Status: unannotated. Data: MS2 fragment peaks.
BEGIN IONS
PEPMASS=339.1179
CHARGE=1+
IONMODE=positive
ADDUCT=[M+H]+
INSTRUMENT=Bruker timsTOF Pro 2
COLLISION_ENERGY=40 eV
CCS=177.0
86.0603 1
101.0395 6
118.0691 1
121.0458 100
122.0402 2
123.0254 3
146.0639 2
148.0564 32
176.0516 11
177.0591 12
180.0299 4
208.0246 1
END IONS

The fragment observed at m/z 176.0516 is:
C10H7FNO+
Elemental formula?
C16H19FN2O3S
Rings/DBs:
8
Key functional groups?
amide; benzene ring; aryl fluoride
Can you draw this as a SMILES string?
CCCNC(=O)C(C)S(=O)Cc1coc(-c2cccc(F)c2)n1
